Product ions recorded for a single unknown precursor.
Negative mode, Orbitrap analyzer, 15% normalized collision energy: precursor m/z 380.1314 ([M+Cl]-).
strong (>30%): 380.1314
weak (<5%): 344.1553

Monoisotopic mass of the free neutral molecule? 345.1623. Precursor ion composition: C17H23ClN5OS-. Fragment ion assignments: 344.1553 C17H22N5OS-. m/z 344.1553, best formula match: C17H22N5OS-. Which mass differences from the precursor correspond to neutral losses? ClH (hydrogen chloride) to 344.1553. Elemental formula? C17H23N5OS. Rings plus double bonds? 9. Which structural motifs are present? amide, thioether, benzene ring. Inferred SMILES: CC1CCCCC1NC(=O)CSc1nnc(-c2ccccc2)n1N.
